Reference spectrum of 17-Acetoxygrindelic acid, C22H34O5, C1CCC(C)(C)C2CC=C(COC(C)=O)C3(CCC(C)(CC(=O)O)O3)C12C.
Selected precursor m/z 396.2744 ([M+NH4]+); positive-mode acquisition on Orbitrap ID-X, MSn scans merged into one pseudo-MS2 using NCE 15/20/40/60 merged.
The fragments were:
Peak m/z: 129.0699, 145.1013, 157.1013, 159.1170, 171.1171, 186.1407, 201.1640, 319.2269
Intensity: 70, 164, 71, 130, 109, 68, 999, 436
